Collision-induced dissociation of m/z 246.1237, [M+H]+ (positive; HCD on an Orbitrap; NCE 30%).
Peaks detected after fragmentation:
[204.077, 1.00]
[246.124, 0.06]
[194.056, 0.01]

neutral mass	245.1164
candidate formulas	C13H15N3O2 (0.0 ppm), C8H16ClN7 (+3.5 ppm), C10H16FN3O3 (-4.7 ppm); 6 CHNOPSFCl formulas within 5 ppm
formula	C13H15N3O2
smiles	C1(c2cc(C(=O)O)c3cnn(C(C)C)c3n2)CC1
